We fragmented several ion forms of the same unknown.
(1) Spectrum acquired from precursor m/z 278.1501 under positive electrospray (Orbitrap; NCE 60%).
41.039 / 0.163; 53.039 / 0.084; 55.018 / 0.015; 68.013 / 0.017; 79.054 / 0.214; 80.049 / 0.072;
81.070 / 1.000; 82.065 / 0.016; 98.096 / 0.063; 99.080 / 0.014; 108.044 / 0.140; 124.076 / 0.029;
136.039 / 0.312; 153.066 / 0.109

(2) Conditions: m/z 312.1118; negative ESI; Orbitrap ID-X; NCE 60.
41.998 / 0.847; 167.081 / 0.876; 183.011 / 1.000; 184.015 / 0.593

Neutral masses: 277.1428 from 278.1501 as [M+H]+, 277.1424 from 312.1118 as [M+Cl]-.
{"formula": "C14H19N3O3", "fragments": "from the [M+Cl]- precursor, 41.998 CNO-", "smiles": "NC(=O)C1(NC(=O)c2cc(C3CC3)no2)CCCCC1"}
